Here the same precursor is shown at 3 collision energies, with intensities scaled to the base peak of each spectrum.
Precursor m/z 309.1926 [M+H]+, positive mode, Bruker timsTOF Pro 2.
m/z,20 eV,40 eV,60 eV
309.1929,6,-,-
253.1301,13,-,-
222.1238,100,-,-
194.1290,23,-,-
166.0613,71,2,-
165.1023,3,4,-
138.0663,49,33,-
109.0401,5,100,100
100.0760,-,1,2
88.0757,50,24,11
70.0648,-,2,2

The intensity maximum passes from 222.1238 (C11H16N3O2+) at low energy to 109.0401 (C5H5N2O+) at high energy.
{"fragments": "253.1301 C11H17N4O3+; 222.1238 C11H16N3O2+; 194.1290 C10H16N3O+; 166.0613 C7H8N3O2+; 138.0663 C6H8N3O+; 109.0401 C5H5N2O+; 88.0757 C4H10NO+", "formula": "C15H24N4O3", "name": "1-tert-butyl-5-methyl-N-[2-(morpholin-4-yl)-2-oxoethyl]-1H-pyrazole-3-carboxamide", "smiles": "Cc1cc(C(=O)NCC(=O)N2CCOCC2)nn1C(C)(C)C"}
